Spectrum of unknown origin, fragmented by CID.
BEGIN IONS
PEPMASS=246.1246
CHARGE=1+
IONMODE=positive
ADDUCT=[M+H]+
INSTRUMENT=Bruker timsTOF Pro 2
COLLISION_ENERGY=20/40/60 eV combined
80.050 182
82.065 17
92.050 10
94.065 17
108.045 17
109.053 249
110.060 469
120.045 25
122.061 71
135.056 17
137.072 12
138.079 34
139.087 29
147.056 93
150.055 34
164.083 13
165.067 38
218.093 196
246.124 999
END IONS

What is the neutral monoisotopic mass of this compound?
245.1164
Which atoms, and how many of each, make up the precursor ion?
C13H16N3O2+
Assignment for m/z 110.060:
C6H8NO+
NEUTRAL_LOSSES:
C2H4 (ethylene) to 218.093
Formula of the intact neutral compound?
C13H15N3O2
SMILES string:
Cc1ncccc1OCc1nnc(C2CCC2)o1
